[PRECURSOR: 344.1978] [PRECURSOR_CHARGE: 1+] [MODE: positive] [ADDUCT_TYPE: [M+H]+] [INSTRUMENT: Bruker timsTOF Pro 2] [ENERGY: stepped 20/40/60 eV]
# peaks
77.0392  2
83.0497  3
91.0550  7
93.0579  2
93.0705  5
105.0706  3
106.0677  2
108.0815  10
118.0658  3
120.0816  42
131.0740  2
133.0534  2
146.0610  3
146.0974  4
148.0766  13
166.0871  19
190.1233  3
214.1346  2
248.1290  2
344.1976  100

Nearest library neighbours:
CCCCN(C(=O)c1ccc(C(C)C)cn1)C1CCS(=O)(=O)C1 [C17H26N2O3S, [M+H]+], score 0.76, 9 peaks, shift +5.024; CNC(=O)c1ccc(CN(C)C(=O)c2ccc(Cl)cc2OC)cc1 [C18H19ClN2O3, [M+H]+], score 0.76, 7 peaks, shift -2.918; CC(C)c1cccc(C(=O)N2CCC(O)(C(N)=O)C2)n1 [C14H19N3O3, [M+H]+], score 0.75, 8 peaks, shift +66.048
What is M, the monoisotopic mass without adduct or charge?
343.1896
Formula:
C19H25N3O3
Label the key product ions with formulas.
166.0871 C9H12NO2+; 148.0766 C9H10NO+; 120.0816 C8H10N+
Degrees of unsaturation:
9
Translate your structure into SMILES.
Cc1cc(C)n(Cc2cccc(NC(=O)COCC3CCCO3)c2)n1
Q: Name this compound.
N-{3-[(3,5-dimethyl-1H-pyrazol-1-yl)methyl]phenyl}-2-[(oxolan-2-yl)methoxy]acetamide
